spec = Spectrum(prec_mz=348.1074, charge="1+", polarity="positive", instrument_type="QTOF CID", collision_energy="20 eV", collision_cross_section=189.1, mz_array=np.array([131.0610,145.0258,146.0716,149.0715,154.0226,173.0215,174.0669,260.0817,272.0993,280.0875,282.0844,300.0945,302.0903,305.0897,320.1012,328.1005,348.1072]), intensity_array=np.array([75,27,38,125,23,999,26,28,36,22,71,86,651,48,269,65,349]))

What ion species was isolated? [M+H]+
Neutral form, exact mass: 347.0994
Assign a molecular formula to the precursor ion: C16H13F3N5O+
List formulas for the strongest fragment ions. 328.1005 C16H12F2N5O+, 173.0215 C8H4F3O+
What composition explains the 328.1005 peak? C16H12F2N5O+
Identify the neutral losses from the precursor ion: FH (hydrogen fluoride) to 328.1005
Identify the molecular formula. C16H12F3N5O
How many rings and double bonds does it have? 12
Functional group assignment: amide; benzene ring; trifluoromethyl
Translate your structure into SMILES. FC(F)(F)c1ccc(C(=O)Nc2cc(-n3cnnn3)ccc2C)cc1
Assigned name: N-[2-methyl-5-(1H-1,2,3,4-tetrazol-1-yl)phenyl]-4-(trifluoromethyl)benzamide
